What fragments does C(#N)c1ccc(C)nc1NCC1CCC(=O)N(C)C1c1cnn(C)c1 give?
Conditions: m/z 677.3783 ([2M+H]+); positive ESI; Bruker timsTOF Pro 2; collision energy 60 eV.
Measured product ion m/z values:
194.1292 | 100 [C10H16N3O+] / 133.0774 | 42 [C8H9N2+] / 206.1294 | 36 [C11H16N3O+] / 121.0766 | 24 [C7H9N2+] / 163.0860 | 22 [C9H11N2O+] / 175.0868 | 12 [C10H11N2O+] / 95.0607 | 5 [C5H7N2+] / 148.1003 | 4 [C9H12N2+] / 147.0919 | 4 [C9H11N2+] / 146.0710 | 4 [C8H8N3+]
